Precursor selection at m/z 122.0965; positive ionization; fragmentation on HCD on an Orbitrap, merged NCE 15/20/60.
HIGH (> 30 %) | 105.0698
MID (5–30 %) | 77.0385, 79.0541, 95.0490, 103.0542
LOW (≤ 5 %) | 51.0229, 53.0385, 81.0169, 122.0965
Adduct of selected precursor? [M+H]+. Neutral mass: 121.0891. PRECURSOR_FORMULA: C8H12N+. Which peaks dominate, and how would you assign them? 105.0698 C8H9+; 79.0541 C6H7+; 77.0385 C6H5+. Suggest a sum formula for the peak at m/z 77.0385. C6H5+. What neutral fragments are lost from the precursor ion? H3N (ammonia) to 105.0698. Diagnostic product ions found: 77.0385 = phenyl. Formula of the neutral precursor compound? C8H11N. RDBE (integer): 4. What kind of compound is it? Benzenoids > Benzene and substituted derivatives > Phenethylamines. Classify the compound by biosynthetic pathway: Alkaloids; Tyrosine alkaloids; Phenylethylamines. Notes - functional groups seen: primary amine, benzene ring. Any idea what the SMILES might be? C(CN)c1ccccc1. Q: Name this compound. Phenethylamine.
